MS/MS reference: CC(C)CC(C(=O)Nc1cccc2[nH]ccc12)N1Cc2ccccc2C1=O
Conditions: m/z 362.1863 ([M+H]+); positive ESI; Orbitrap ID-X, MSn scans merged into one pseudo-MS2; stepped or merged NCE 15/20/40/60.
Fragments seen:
INTENSE [over 30%]: [202.123 [C13H16NO+] / 146.060 [C9H8NO+] / 230.117 [C14H16NO2+] / 160.076 [C10H10NO+]]
MODERATE [5 to 30%]: [91.054 [C7H7+] / 119.049 [C8H7O+] / 132.044 [C8H6NO+] / 134.060 [C8H8NO+]]
